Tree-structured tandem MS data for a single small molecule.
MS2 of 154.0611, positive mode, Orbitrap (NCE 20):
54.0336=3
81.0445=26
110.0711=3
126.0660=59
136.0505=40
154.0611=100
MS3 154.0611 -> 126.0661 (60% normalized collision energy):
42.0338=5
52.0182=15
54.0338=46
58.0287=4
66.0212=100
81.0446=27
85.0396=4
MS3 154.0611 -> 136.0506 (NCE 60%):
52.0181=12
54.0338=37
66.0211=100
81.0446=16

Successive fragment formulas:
C6H8N3O2+ -(CO)-> C5H8N3O+
C6H8N3O2+ -(H2O)-> C6H6N3O+
1. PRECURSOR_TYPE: [M+H]+
2. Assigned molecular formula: C6H7N3O2
3. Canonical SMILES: CNc1cnc(C(=O)O)cn1
